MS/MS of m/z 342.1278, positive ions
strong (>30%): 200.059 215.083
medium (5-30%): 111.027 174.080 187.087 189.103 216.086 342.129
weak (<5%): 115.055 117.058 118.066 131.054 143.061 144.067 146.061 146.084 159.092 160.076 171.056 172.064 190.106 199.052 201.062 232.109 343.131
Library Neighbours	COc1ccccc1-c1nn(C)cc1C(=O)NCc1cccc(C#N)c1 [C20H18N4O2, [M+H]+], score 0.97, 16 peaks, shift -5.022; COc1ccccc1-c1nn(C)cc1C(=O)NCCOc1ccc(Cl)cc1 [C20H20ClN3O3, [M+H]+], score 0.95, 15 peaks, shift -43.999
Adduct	[M+H]+
Candidate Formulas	C18H19N3O2S (+2.1 ppm), C16H24NO3PS (-2.7 ppm), C23H16FNO (-3.1 ppm), C15H21Cl2N5 (+9.2 ppm); 65 CHNOPSFCl formulas within 10 ppm
Formula	C18H19N3O2S
Smiles	COc1ccccc1-c1nn(C)cc1C(=O)NCCc1cccs1
Instrument	Bruker timsTOF Pro 2
Collision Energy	20/40/60 eV combined
Ccs	179.0
